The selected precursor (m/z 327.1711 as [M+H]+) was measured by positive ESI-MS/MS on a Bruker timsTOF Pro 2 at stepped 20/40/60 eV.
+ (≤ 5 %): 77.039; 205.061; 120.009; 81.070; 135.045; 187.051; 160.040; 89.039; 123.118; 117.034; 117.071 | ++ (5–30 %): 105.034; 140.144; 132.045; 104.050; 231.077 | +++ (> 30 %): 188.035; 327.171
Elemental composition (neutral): C19H22N2O3. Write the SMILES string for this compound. C1(C)CC2CCCCC2N1C(=O)c1ccc(-c2ccco2)[nH]c1=O.
